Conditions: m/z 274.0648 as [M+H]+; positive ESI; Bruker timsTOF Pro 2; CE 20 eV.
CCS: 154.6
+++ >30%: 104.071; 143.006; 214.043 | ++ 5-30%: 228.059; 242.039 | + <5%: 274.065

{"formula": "C12H13ClFNO3", "smiles": "CC(NC(=O)Cc1ccc(F)cc1Cl)C(=O)OC", "name": "methyl (2S)-2-[2-(2-chloro-4-fluorophenyl)acetamido]propanoate"}
